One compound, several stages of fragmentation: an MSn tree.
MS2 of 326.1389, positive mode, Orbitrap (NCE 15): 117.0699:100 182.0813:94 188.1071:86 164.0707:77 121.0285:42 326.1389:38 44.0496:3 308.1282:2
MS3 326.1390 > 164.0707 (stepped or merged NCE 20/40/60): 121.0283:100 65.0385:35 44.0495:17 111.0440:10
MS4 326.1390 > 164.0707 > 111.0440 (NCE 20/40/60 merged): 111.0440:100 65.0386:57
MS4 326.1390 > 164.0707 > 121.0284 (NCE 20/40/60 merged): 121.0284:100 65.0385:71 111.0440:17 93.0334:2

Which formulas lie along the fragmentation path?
C19H20NO4+ -(C10H10O2)-> C9H10NO2+ -(C3H3N)-> C6H7O2+
C19H20NO4+ -(C10H10O2)-> C9H10NO2+ -(C2H5N)-> C7H5O2+
ADDUCT: [M+H]+
FORMULA: C19H19NO4
SMILES: O=C(O)c1ccc(OCCNC(=O)C2CCc3ccccc32)cc1
NAME: 4-{2-[(2,3-dihydro-1H-inden-1-yl)formamido]ethoxy}benzoic acid
